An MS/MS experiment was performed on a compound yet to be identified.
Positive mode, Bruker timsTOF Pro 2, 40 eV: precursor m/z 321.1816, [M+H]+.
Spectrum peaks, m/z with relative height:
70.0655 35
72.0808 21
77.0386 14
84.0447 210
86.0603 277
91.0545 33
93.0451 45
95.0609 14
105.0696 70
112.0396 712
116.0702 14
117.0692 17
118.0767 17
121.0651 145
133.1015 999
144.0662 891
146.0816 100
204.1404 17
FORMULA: C17H24N2O4
SMILES: COC(=O)C1CN(C(=O)NCc2c(C)cc(C)cc2C)CCO1
